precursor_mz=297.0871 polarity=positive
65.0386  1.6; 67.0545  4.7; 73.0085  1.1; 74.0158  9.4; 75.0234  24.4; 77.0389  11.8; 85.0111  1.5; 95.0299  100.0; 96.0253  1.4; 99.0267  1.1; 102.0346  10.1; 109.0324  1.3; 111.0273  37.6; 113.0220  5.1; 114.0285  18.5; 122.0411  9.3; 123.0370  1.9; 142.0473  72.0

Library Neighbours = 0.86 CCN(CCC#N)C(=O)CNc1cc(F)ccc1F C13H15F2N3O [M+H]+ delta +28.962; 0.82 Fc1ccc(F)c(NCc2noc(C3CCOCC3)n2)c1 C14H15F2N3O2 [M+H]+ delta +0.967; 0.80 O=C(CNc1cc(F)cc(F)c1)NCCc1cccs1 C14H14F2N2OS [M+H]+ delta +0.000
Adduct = [M+H]+
Formula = C14H14F2N2OS
Precursor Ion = C14H15F2N2OS+
Fragments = 142.0473 C7H6F2N+, 114.0285 C6H4F2+, 75.0234 C6H3+
Name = 2-[(2,5-difluorophenyl)amino]-N-[2-(thiophen-2-yl)ethyl]acetamide
Smiles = C(Cc1cccs1)NC(=O)CNc1cc(F)ccc1F
Instrument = Bruker timsTOF Pro 2
Collision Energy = 60 eV
Ccs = 165.2
